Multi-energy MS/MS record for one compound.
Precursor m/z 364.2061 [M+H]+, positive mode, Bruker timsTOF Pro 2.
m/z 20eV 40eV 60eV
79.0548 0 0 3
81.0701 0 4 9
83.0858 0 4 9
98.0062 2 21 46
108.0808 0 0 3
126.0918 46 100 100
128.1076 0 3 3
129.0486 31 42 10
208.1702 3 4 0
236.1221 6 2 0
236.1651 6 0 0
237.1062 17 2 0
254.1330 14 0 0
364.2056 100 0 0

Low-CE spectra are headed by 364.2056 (C19H30N3O2S+); high-CE spectra are headed by 126.0918 (C7H12NO+).
Question: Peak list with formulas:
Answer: 254.1330 C12H20N3OS+; 237.1062 C12H17N2OS+; 129.0486 C5H9N2S+; 126.0918 C7H12NO+; 98.0062 C4H4NS+
Question: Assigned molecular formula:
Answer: C19H29N3O2S
Question: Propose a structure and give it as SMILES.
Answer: C1(C(=O)N(C)Cc2cscn2)CCC(NC(=O)CC2CCCC2)CC1
